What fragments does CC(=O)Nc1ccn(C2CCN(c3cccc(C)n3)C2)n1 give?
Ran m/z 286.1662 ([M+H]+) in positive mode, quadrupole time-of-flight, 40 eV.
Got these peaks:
m/z 92.0499 (I=30)
m/z 109.0765 (I=2)
m/z 119.0607 (I=2)
m/z 120.0812 (I=4)
m/z 121.0768 (I=4)
m/z 131.0615 (I=2)
m/z 132.0815 (I=6)
m/z 133.0768 (I=21)
m/z 134.0973 (I=3)
m/z 144.0815 (I=6)
m/z 145.0769 (I=10)
m/z 146.0842 (I=20)
m/z 159.0921 (I=12)
m/z 161.1078 (I=100)
